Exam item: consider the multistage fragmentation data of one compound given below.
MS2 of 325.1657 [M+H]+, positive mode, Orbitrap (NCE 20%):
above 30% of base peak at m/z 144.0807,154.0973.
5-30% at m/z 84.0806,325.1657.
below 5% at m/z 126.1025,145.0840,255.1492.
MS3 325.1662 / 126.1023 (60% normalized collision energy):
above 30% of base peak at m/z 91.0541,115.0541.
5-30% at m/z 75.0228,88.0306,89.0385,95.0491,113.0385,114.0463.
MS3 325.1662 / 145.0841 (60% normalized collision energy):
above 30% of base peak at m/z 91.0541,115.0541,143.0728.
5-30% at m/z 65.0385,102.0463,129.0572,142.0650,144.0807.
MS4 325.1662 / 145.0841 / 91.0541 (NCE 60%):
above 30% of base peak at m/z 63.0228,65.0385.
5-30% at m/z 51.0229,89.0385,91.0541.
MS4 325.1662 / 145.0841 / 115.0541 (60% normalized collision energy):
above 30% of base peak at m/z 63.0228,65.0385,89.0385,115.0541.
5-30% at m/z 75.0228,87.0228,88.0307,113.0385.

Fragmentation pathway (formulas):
C18H21N4O2+, minus C12H9NO2 gives C6H12N3+
Q: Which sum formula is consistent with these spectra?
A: C18H20N4O2
Q: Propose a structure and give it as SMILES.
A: Cc1cccc2c(CC(=O)N3CCCCC3c3ncon3)c[nH]c12
